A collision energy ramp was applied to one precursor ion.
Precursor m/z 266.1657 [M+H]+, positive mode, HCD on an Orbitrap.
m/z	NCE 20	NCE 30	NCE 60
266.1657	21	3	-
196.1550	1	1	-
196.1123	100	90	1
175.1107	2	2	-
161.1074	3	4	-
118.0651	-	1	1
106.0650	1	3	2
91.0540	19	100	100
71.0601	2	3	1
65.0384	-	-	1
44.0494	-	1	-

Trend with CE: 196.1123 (C14H14N+) dominant early, 91.0540 (C7H7+) dominant late.
Fragmentation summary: 196.1123 C14H14N+, 91.0540 C7H7+. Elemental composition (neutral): C17H19N3. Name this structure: antazoline. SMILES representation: c1ccc(CN(CC2=NCCN2)c2ccccc2)cc1.
